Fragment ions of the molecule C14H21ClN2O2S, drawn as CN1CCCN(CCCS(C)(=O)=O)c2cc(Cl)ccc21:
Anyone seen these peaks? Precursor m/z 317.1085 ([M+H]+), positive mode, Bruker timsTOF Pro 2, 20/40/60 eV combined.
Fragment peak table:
strong (>30%): 167.0377 [C8H8ClN2+] 196.0769 317.1091 [C14H22ClN2O2S+]
medium (5-30%): 121.0323 [C4H9O2S+] 164.0267 [C9H7ClN+] 166.0303 178.0426 [C10H9ClN+] 181.0532 [C9H10ClN2+] 195.0686 [C10H12ClN2+]
CCS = 165.5
